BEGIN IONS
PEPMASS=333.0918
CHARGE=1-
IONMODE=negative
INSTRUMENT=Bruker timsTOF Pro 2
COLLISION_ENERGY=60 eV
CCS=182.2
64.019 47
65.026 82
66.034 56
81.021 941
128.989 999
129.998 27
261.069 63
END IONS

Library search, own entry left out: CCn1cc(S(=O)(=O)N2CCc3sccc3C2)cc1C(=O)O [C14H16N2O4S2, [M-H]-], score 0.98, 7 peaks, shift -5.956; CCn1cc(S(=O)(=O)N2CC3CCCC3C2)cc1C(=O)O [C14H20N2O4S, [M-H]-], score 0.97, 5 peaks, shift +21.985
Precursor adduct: [M-H]-
Give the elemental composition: C16H18N2O4S
Exercise: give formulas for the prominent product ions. 261.069 C13H13N2O2S-, 128.989 C4H3NO2S-, 66.034 C4H4N-
DBE: 9
Any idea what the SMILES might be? CCn1cc(S(=O)(=O)N2CCc3ccccc3C2)cc1C(=O)O
